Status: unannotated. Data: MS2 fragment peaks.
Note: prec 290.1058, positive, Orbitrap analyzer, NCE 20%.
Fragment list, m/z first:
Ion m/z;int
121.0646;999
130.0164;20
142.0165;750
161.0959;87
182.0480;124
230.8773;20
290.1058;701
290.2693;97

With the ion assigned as [M+H-H2O]+, the free molecule has mass 290.1058 + 17.0033 = 307.1091.
21 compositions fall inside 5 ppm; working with C15H18ClN3O2 (+1.1 ppm; RDBE 8).
Breaking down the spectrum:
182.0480 C8H9ClN3+, loss of C7H8O
161.0959 C11H13O+, loss of C4H4ClN3
142.0165 C5H5ClN3+, loss of C10H12O
121.0646 C8H9O+, loss of C7H8ClN3; methoxybenzyl
Bond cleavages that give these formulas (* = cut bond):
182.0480 *CC(*)(C)CNc1ncc(Cl)cn1
161.0959 *CC(*)(C)Cc1ccc(OC)cc1
142.0165 *CNc1ncc(Cl)cn1
121.0646 *Cc1ccc(OC)cc1
The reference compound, COc1ccc(CC(C)(O)CNc2ncc(Cl)cn2)cc1, has the formula C15H18ClN3O2.
